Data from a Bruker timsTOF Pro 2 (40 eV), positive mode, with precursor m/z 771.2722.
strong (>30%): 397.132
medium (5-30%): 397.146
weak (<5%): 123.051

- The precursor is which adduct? [2M+Na]+
- Monoisotopic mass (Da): 374.1413
- Which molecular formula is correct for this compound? C18H22N4O3S
- Top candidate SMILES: Cc1nc(-c2cnn(C)c2)sc1C(=O)N1C(C(=O)O)CC2CCCCC21
